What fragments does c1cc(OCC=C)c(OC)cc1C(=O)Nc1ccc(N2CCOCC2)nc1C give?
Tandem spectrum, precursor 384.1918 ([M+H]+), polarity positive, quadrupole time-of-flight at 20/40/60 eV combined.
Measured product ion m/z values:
Strong [> 30 %] at m/z 384.1930 [C21H26N3O4+] / 342.1457 [C18H20N3O4+].
Medium [5–30 %] at m/z 298.1188 [C16H16N3O3+] / 149.0239 [C8H5O3+] / 314.1505 [C17H20N3O3+] / 149.0951 [C10H13O+] / 148.0877 [C8H10N3+] / 256.1087 [C14H14N3O2+] / 193.1211 / 150.1025 [C8H12N3+] / 121.0290 [C7H5O2+].
Weak [≤ 5 %] at m/z 151.0872 [C8H11N2O+].
CCS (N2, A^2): 208.2
